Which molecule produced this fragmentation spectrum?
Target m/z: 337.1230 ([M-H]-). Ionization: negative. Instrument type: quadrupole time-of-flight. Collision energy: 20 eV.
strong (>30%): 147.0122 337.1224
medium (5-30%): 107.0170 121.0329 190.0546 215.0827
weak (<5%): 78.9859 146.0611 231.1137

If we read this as [M-H]-, the neutral should be 337.1230 + 1.0073 = 338.1303 Da.
Accurate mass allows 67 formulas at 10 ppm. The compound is C16H22N2O4S (+0.7 ppm, 7 rings plus double bonds).
So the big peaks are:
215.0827 C12H11N2O2-, loss of C4H10O2S
190.0546 C7H12NO3S-, loss of C9H9NO
147.0122 C5H7O3S-, loss of C11H14N2O
121.0329 C4H9O2S-, loss of C12H12N2O2
107.0170 C3H7O2S-, loss of C13H14N2O2
Explained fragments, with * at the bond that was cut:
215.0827 *C(=O)N1CCNC(=O)CC1c1ccccc1
190.0546 *CCN(*)C(=O)CS(=O)(=O)C(C)C
147.0122 *C(=O)CS(=O)(=O)C(C)C
121.0329 *CS(=O)(=O)C(C)C
Result: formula C16H22N2O4S, SMILES CC(C)S(=O)(=O)CC(=O)N1CCNC(=O)CC1c1ccccc1
